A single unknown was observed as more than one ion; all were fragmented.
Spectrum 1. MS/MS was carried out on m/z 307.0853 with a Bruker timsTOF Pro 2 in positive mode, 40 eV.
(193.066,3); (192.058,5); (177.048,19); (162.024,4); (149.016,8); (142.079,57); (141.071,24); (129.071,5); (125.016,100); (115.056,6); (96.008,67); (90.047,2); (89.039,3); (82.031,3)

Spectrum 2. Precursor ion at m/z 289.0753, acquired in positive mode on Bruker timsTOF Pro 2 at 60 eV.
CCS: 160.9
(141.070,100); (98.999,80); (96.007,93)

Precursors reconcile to 306.0780 from 307.0853 as [M+H]+; 306.0786 from 289.0753 as [M+H-H2O]+.
formula: C15H15ClN2O3
fragments: from the [M+H-H2O]+ precursor, 141.070 C11H9+; 96.007 C4H2NO2+
smiles: O=C(c1ccon1)N1CCC(O)(Cc2cccc(Cl)c2)C1
